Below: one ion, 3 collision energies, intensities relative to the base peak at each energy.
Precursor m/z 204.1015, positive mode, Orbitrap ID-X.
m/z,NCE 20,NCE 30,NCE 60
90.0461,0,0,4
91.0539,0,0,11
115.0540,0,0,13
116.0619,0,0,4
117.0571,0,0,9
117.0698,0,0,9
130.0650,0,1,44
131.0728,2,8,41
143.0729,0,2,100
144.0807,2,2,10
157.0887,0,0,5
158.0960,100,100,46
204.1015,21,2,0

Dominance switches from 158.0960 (C11H12N+) to 143.0729 (C10H9N+) across the collision energy range.
{"adduct": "[M+H]+", "fragments": "158.0960 C11H12N+; 143.0729 C10H9N+; 131.0728 C9H9N+; 130.0650 C9H8N+; 115.0540 C9H7+", "formula": "C12H13NO2", "smiles": "n1(C)cc(C(C)C(=O)O)c2ccccc21"}
